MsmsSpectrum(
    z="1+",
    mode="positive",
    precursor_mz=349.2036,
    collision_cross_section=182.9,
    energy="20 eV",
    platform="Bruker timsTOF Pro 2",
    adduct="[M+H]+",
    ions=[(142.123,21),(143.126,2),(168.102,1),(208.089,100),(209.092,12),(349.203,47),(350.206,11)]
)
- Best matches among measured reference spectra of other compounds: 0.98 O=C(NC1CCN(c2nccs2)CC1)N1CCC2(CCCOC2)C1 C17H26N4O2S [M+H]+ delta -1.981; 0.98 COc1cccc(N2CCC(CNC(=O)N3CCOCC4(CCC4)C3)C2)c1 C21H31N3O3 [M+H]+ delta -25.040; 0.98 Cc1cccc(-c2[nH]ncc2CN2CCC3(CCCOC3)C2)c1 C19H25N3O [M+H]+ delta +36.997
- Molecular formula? C18H25FN4O2
- Structure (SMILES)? O=C(NC1CCN(c2ncccc2F)C1)N1CCOC2(CCCC2)C1
